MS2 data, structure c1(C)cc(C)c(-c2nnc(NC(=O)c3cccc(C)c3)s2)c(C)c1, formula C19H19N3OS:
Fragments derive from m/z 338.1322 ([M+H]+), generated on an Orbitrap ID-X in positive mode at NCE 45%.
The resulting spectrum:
Mass | RA | ion
---: | ---: | ---:
119.0487 | 100 | C8H7O+
146.0959 | 40 | 
338.1319 | 7 | C19H20N3OS+
109.0644 | 6 | 
91.0539 | 4 | C7H7+
